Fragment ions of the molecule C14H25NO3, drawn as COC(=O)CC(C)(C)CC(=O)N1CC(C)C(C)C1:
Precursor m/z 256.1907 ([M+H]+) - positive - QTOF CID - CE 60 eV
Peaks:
[69.034,22][C4H5O+] [69.071,6][C5H9+] [70.029,13][C3H4NO+] [73.065,40][C4H9O+] [79.055,3][C6H7+] [81.070,2][C6H9+] [83.050,100][C5H7O+] [83.086,33][C6H11+] [84.044,25][C4H6NO+] [84.081,6][C5H10N+] [87.080,13][C5H11O+] [93.057,3][C6H7N+] [97.065,28][C6H9O+] [98.097,23][C6H12N+] [100.112,58][C6H14N+] [109.065,4][C7H9O+] [126.092,41][C7H12NO+] [129.089,3] [142.123,7][C8H16NO+] [196.169,18][C12H22NO+]
